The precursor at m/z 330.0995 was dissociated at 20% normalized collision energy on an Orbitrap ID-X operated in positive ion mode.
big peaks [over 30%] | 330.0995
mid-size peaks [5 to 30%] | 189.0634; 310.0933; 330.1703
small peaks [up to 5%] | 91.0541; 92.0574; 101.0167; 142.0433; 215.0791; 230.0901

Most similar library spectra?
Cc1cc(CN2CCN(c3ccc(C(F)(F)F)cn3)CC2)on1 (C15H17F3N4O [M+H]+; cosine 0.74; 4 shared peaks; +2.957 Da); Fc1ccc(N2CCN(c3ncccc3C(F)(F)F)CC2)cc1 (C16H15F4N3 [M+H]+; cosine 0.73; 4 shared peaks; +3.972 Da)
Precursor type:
[M+H]+
Elemental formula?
C13H14F3N5S
Assign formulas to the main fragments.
310.0933 C13H14F2N5S+, 215.0791 C10H10F3N2+, 189.0634 C8H8F3N2+, 142.0433 C5H8N3S+
Losses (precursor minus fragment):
FH (hydrogen fluoride) to 310.0933
Translate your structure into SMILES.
n1sc(N2CCN(c3ccc(C(F)(F)F)cn3)CC2)nc1C
